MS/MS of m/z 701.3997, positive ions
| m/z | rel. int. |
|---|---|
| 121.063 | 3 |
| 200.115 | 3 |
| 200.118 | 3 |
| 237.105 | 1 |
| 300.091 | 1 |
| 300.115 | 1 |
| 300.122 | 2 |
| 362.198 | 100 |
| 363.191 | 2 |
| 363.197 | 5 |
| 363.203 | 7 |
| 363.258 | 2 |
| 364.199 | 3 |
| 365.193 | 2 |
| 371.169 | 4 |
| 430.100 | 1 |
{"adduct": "[2M+Na]+", "neutral_mass": "339.2059", "formula": "C19H25N5O", "fragments": "200.118 C12H14N3+", "groups": "amide; tertiary amine; pyridine; piperazine; pyrazole", "smiles": "c1cccnc1CN1CCN(C(=O)c2[nH]nc3c2CC(C)CC3)CC1", "instrument": "Bruker timsTOF Pro 2", "collision_energy": "60 eV", "ccs": "265.4"}
